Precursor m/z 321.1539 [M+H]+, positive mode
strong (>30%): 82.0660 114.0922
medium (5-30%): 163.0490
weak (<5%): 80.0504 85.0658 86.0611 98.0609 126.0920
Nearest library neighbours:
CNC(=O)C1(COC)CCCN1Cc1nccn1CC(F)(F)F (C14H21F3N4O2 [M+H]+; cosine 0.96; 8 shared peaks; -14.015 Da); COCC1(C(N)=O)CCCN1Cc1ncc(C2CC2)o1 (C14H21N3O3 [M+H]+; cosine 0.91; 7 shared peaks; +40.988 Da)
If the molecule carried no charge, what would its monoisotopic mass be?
320.1460
Which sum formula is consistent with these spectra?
C13H19F3N4O2
Peak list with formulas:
114.0922 C6H12NO+; 85.0658 C5H9O+; 82.0660 C5H8N+
Product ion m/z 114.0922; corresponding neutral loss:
C7H8F3N3O
Enter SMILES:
COCC1(C(N)=O)CCCN1Cc1nccn1CC(F)(F)F
MS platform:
Bruker timsTOF Pro 2
Collision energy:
60 eV
CCS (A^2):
164.3
